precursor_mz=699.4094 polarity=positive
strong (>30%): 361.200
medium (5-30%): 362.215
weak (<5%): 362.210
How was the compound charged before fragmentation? [2M+Na]+. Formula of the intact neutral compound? C20H26N4O. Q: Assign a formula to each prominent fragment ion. 361.200 C20H26N4NaO+. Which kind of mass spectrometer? Bruker timsTOF Pro 2. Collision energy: 40 eV. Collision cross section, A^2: 287.7.
